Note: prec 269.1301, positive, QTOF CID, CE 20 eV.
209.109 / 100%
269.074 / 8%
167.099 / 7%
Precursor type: [M+H]+
Formulas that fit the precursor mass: C13H17FN2O3 (+1.9 ppm), C13H17F5 (-8.3 ppm), C11H17ClN6 (+9.3 ppm); 20 CHNOPSFCl formulas within 10 ppm
What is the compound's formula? C13H17FN2O3
Q: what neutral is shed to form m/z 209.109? C2H4O2
Deduced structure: CCC(Nc1ccc(F)c(NC(C)=O)c1)C(=O)OC
